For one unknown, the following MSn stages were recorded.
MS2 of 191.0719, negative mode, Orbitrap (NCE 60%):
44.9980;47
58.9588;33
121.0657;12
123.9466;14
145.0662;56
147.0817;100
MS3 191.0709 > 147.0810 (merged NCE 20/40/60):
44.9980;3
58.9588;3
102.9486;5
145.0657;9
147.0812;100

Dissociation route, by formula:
C11H11O3- -(CO2)-> C10H11O-
How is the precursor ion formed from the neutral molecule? [M-H]-. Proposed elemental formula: C11H12O3. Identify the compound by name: 5,6-dimethyl-2,3-dihydro-1-benzofuran-3-carboxylic acid. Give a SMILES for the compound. Cc1cc2c(cc1C)C(C(=O)O)CO2.
